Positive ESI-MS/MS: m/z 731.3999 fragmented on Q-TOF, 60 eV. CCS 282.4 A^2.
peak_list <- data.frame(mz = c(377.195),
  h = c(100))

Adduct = [2M+Na]+
Formula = C20H26N4O2
Rdbe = 10
